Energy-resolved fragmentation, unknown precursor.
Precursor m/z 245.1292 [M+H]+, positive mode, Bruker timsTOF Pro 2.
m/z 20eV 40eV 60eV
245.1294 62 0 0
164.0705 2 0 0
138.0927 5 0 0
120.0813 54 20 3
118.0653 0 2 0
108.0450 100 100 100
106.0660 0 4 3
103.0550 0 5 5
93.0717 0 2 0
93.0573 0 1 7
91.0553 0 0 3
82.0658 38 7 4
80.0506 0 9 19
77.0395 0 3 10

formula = C14H16N2O2
smiles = Cc1[nH]ccc1C(=O)Nc1ccc(CCO)cc1
